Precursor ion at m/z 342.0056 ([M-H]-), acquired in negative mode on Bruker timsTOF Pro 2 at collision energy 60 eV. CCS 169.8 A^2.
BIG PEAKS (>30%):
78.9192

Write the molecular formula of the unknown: C13H12BrF2N3O
What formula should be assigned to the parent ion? C13H11BrF2N3O-
Molecular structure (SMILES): CC(C)(C(=O)Nc1ccc2cc(Br)cnc2n1)C(F)F
